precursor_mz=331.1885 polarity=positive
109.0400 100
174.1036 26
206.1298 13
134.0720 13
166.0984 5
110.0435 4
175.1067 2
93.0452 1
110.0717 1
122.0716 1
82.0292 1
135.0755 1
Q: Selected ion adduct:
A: [M+H]+
Q: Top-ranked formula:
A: C16H22N6O2
Q: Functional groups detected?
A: amide, methoxy, pyrrolidine, pyrazole, pyrimidine
Q: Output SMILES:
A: COC1CC(CNC(=O)c2cnn(C)c2)N(c2cc(C)ncn2)C1
Q: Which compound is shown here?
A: N-{[(2S,4S)-4-methoxy-1-(6-methylpyrimidin-4-yl)pyrrolidin-2-yl]methyl}-1-methyl-1H-pyrazole-4-carboxamide
Q: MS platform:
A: Bruker timsTOF Pro 2
Q: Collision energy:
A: 40 eV
Q: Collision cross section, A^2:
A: 180.0
